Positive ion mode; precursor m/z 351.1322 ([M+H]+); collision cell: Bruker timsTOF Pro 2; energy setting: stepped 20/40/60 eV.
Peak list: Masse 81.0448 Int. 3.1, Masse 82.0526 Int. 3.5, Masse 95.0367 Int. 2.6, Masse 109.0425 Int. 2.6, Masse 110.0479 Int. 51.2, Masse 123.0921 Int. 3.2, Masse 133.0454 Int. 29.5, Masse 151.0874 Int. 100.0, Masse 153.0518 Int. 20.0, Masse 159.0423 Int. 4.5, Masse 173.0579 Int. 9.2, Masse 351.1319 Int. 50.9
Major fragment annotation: 173.0579 C9H8F3+, 133.0454 C9H6F+, 110.0479 C5H6N2O+. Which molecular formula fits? C18H17F3N2O2. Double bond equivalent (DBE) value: 10. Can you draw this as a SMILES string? c1(CCC(=O)N2CC(C)Oc3ncccc32)ccccc1C(F)(F)F.
